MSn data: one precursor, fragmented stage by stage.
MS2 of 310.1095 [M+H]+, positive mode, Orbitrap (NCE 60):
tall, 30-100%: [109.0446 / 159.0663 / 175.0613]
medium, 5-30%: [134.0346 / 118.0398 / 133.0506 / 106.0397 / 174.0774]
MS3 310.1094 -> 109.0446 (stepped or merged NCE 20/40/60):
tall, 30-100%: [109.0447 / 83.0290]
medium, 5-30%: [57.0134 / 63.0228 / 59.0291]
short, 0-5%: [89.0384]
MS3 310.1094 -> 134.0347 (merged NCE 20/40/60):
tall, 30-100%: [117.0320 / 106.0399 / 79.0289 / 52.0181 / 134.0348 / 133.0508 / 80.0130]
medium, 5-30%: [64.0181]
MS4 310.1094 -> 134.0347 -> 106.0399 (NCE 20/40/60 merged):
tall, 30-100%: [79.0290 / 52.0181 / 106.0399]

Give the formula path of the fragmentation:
C16H13FN5O+ -(C9H7N5O)-> C7H6F+
Formula: C16H12FN5O
Smiles: Cc1nnc2ccc(-c3noc(Cc4ccc(F)cc4)n3)cn12
Name: 5-[(4-FLUOROPHENYL)METHYL]-3-{3-METHYL-[1,2,4]TRIAZOLO[4,3-A]PYRIDIN-6-YL}-1,2,4-OXADIAZOLE
